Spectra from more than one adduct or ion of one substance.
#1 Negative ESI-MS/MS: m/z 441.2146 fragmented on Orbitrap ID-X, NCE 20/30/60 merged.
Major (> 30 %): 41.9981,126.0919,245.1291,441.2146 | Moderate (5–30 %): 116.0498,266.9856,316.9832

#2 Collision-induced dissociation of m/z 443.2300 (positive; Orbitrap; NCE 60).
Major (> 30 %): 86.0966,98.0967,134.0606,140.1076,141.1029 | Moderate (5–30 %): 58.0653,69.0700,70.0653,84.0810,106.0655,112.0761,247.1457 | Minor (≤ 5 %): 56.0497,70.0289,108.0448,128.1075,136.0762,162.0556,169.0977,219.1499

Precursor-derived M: 442.2219 from 441.2146 as [M-H]-; 442.2227 from 443.2300 as [M+H]+.
- What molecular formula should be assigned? C23H30N4O5
- Write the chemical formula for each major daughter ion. from the [M-H]- precursor, 245.1291 C14H17N2O2-, 126.0919 C7H12NO-, 41.9981 CNO-
- SMILES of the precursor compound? CCC1(CC)NC(=O)N(CC(=O)N2CC(C(=O)N3CCCCC3)Oc3ccccc32)C1=O
